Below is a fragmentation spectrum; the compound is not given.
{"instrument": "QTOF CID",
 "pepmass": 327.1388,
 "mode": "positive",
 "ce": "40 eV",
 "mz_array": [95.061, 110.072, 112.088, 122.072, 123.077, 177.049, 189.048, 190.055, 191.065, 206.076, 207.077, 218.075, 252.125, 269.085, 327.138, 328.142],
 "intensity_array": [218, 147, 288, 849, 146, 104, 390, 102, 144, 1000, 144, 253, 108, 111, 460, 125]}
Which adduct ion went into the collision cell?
[M+H]+
Theoretical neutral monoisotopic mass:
326.1314
What's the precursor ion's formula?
C16H19N6S+
Dominant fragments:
206.076 C10H12N3S+, 189.048 C10H9N2S+, 122.072 C6H8N3+
Propose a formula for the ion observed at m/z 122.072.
C6H8N3+
Lost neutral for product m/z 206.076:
C6H7N3
What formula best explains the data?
C16H18N6S
Calculate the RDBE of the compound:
11
functional_groups:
aniline nitrogen, thiophene, pyrazole, pyrimidine
Q: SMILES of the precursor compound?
Cc1nc(N2Cc3c(N)nn(C)c3C2)c2c3c(sc2n1)CCC3
